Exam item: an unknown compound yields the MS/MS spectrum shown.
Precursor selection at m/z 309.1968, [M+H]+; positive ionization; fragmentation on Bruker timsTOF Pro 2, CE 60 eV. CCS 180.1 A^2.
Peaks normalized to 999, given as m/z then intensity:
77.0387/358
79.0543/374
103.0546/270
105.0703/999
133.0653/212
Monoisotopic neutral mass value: 308.1889
Formula, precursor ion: C20H25N2O+
Which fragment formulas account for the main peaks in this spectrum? 133.0653 C9H9O+, 105.0703 C8H9+, 103.0546 C8H7+, 79.0543 C6H7+, 77.0387 C6H5+
What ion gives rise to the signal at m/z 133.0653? C9H9O+
Interpret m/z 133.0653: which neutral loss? C11H16N2
Class-specific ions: 77.0387 = phenyl
Which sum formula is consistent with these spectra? C20H24N2O
Determine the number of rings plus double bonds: 10
What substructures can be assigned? amide; aniline nitrogen; benzene ring; piperidine
Which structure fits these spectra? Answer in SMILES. Cc1ccc(C(=O)N2CCC(Nc3ccccc3)CC2)c(C)c1
